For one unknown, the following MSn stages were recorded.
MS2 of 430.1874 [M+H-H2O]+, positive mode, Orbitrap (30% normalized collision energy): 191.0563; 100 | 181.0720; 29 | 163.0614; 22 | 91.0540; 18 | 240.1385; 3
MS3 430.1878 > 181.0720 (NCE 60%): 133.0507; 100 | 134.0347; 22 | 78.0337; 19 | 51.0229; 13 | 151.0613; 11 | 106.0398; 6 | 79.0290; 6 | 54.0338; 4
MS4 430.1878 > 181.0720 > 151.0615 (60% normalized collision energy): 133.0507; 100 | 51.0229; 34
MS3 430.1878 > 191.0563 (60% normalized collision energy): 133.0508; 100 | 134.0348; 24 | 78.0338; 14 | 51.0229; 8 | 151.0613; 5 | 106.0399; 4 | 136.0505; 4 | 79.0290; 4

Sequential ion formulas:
C24H24N5O3+ -(C16H17NO)-> C8H7N4O2+
1. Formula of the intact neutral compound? C24H25N5O4
2. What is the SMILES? COc1cccc(C(O)CN(Cc2ccccc2)C(=O)Cn2cnc3c(cnn3C)c2=O)c1
